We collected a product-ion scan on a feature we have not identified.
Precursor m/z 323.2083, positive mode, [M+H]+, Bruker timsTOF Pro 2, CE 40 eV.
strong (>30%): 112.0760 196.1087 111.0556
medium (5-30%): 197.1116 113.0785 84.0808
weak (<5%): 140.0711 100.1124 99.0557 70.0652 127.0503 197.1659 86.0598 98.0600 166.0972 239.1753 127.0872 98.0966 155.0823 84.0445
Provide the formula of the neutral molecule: C16H26N4O3
Elucidated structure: Cc1nnc(C2CN(CC(=O)N3CCC(C)CC3)CC(C)O2)o1
Identity: 2-[(2R,6R)-2-methyl-6-(5-methyl-1,3,4-oxadiazol-2-yl)morpholin-4-yl]-1-(4-methylpiperidin-1-yl)ethan-1-one
